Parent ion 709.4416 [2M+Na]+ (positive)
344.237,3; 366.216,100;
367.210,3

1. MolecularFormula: C20H29N3O2
2. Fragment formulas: 366.216 C20H29N3NaO2+
3. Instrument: Bruker timsTOF Pro 2
4. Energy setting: 20/40/60 eV combined
5. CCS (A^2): 282.9
